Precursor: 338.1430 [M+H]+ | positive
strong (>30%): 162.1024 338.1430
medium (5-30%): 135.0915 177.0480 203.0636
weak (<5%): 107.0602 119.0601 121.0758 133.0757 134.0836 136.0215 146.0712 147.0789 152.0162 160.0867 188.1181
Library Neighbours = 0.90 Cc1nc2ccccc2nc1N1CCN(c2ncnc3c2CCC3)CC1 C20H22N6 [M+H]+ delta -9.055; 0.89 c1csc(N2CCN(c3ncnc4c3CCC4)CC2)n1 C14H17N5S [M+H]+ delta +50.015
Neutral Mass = 337.1361
Formula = C18H19N5S
Fragments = 203.0636 C11H11N2S+; 177.0480 C9H9N2S+; 162.1024 C9H12N3+
Smiles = c1ccc2c(N3CCN(c4ncnc5c4CCC5)CC3)nsc2c1
Instrument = Orbitrap ID-X
Collision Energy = NCE 15/20/60 merged
